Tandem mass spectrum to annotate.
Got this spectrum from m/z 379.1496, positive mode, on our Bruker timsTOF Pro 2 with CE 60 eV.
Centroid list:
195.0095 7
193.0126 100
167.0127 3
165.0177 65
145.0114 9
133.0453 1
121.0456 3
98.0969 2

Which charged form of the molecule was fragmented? [M+H]+
Write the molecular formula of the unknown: C19H23FN2O3S
Deduced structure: Cc1c(C(=O)N2CCCC(N(C)CC(=O)O)CC2)sc2cccc(F)c12
Identity: 2-{[1-(4-fluoro-3-methyl-1-benzothiophene-2-carbonyl)azepan-4-yl](methyl)amino}acetic acid
